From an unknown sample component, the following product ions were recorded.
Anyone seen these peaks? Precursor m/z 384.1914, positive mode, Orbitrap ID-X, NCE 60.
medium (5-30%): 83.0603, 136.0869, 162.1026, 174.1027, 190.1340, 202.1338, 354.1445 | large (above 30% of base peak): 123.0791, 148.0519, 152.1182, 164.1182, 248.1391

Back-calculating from [M+H]+, 384.1914 - 1.0073 yields a neutral mass of 383.1841 Da.
Q: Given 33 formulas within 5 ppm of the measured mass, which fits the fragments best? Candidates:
C21H25N3O4 -1.0 ppm, 100%
C16H26ClN7O2 +1.2 ppm, 100%
C15H26N7O3P +1.7 ppm, 100%
Result: C21H25N3O4 (-1.0 ppm, RDBE 11). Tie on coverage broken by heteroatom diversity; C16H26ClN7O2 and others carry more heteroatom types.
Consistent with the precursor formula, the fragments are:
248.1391 C13H18N3O2+, loss of C8H8O2
202.1338 C12H16N3+, loss of C9H10O4
164.1182 C9H14N3+, loss of C12H12O4
152.1182 C8H14N3+, loss of C13H12O4
148.0519 C9H8O2+, loss of C12H18N3O2
136.0869 C7H10N3+, loss of C14H16O4
123.0791 C6H9N3+, loss of C15H17O4
Explained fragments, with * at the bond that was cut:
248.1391 *C1CN(c2cc(C)nc(CCC)n2)CC1(*)C(=O)O
152.1182 *N(*)c1cc(C)nc(CCC)n1
Confirmed: CCCc1nc(C)cc(N2CC3c4cccc(OC)c4OCC3(C(=O)O)C2)n1 (C21H25N3O4).
